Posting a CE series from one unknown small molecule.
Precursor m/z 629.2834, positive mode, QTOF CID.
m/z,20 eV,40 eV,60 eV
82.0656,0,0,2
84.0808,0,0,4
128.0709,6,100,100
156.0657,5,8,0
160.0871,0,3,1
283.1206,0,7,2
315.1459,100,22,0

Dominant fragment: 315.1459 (C16H19N4O3+) at low energy, 128.0709 (C6H10NO2+) at high energy.
adduct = [2M+H]+
fragments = 315.1459 C16H19N4O3+, 128.0709 C6H10NO2+
formula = C16H18N4O3
smiles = COC(=O)N1CCCC1C(=O)Nc1ccc(-c2cc[nH]n2)cc1
